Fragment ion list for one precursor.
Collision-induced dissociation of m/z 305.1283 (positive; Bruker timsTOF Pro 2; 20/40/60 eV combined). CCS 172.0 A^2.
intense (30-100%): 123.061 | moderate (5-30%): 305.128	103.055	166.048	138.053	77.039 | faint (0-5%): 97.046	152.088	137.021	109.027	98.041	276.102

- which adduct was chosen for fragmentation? [M+H]+
- Neutral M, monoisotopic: 304.1199
- Report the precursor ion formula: C14H17F4N2O+
- Annotate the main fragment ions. 166.048 C6H7F3NO+, 138.053 C5H7F3N+
- What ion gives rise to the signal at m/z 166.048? C6H7F3NO+
- The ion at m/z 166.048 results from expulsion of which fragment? C8H10FN
- Which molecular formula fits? C14H16F4N2O
- How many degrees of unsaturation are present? 6
- Deduced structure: Cc1cc(CNC(=O)C2CNCC2C(F)(F)F)ccc1F
